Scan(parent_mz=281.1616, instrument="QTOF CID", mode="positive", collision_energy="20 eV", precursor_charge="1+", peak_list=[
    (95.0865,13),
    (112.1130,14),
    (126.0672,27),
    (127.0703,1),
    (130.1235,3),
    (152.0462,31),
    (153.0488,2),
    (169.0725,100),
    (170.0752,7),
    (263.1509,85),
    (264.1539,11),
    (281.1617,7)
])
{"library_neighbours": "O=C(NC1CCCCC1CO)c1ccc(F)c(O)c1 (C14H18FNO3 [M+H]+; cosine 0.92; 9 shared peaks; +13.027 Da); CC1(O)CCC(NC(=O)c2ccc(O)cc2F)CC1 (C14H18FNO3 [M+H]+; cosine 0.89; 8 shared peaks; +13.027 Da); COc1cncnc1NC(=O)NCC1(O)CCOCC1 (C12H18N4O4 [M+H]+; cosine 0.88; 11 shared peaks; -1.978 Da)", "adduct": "[M+H]+", "formula": "C13H20N4O3", "smiles": "c1(NC(=O)NCC2(O)CCCCC2)cc(OC)ncn1"}
